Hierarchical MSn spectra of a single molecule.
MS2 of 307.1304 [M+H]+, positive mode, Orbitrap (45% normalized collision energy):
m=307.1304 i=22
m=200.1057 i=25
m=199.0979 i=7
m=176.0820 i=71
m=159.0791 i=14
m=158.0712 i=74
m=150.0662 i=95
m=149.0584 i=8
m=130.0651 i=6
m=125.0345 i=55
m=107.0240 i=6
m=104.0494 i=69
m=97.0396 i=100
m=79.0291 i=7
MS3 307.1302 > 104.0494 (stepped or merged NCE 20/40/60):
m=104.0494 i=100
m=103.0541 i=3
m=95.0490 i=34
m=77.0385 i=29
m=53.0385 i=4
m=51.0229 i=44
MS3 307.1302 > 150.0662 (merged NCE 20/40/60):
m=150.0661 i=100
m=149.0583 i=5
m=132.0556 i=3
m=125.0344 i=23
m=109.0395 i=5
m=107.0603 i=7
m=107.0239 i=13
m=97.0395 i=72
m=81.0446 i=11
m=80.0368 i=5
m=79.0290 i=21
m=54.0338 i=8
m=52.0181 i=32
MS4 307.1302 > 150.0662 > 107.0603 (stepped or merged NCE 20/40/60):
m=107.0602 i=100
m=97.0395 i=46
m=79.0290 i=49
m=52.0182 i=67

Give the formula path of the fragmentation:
C16H15N6O+ -(C9H7N3)-> C7H8N3O+ -(CHNO)-> C6H7N2+
Question: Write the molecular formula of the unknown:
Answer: C16H14N6O
Question: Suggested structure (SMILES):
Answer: c1(C(=O)N2CCn3c(nnc3-c3ccccc3)C2)cnccn1
Question: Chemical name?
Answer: [3-PHENYL-5,6-DIHYDRO[1,2,4]TRIAZOLO[4,3-A]PYRAZIN-7(8H)-YL](2-PYRAZINYL)METHANONE
